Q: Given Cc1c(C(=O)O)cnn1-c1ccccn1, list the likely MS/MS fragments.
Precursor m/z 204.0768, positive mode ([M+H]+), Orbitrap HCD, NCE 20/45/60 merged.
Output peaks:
204.0765(100) <C10H10N3O2+>;96.0441(50);78.0335(25) <C5H4N+>;117.0571(25);160.0868(16) <C9H10N3+>;51.0227(11);119.0602(6);110.0598(4)
